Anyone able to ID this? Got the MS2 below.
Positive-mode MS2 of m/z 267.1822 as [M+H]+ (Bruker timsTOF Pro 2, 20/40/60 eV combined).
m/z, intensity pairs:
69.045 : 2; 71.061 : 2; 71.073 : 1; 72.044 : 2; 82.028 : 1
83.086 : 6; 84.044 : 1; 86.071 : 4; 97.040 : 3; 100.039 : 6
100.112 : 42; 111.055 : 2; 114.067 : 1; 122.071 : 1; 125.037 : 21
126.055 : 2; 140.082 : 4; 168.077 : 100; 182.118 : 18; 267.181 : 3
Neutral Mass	266.1743
Precursor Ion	C13H23N4O2+
Fragments	168.077 C7H10N3O2+, 140.082 C6H10N3O+, 100.112 C6H14N+, 86.071 C3H8N3+, 83.086 C6H11+
Formula	C13H22N4O2
Rdbe	5
Groups	amide, aniline nitrogen
Smiles	CN(C)c1noc(CCC(=O)NC2(C(C)C)CC2)n1
